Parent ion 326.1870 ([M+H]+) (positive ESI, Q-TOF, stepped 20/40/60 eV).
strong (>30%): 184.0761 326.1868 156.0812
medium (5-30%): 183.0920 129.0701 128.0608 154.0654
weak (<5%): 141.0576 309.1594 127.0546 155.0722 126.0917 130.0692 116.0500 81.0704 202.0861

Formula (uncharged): C19H23N3O2
Putative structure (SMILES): Cc1cc(C(=O)NC2CCC(C(N)=O)CC2)c2nccc(C)c2c1
Exam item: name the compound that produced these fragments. N-(4-carbamoylcyclohexyl)-4,6-dimethylquinoline-8-carboxamide
